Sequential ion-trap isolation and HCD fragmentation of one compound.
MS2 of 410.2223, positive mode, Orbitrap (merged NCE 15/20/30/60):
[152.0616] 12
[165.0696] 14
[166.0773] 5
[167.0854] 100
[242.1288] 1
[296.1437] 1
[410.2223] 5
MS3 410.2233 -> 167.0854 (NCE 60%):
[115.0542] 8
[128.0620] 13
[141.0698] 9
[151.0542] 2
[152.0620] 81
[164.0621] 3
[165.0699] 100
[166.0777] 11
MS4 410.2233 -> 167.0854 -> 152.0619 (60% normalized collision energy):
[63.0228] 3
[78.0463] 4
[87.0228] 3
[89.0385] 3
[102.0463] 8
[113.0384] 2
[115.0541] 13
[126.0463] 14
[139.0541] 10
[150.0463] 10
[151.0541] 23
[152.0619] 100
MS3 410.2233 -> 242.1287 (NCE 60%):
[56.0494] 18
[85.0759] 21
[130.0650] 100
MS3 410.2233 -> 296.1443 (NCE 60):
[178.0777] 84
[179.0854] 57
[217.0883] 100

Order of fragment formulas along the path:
C27H28N3O+ -(C14H17N3O)-> C13H11+ -(CH3)-> C12H8+
C27H28N3O+ -(C13H12)-> C14H16N3O+
Adduct: [M+H]+. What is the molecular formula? C27H27N3O. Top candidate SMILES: O=C(Cc1c[nH]c2ccccc12)N1CCN(C(c2ccccc2)c2ccccc2)CC1.
